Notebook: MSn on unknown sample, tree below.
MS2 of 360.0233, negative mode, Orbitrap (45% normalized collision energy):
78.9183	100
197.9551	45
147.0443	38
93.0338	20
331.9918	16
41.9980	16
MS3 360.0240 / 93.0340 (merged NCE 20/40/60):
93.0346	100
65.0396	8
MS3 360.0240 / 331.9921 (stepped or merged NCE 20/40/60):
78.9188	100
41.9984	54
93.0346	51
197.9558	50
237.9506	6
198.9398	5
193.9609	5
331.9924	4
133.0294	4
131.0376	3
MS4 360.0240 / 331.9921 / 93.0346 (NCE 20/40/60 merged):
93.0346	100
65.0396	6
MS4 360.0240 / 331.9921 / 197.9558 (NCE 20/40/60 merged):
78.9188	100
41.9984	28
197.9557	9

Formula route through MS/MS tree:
C17H15BrNO3-, minus C11H10BrNO2 gives C6H5O-
C17H15BrNO3-, minus C2H4 gives C15H11BrNO3-, minus C9H6BrNO2 gives C6H5O-
C17H15BrNO3-, minus C2H4 gives C15H11BrNO3-, minus C8H6O2 gives C7H5BrNO-
Q: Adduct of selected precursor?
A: [M-H]-
Q: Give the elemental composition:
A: C17H16BrNO3
Q: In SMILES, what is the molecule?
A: O=C(NCC1(O)CCOc2ccccc21)c1cccc(Br)c1
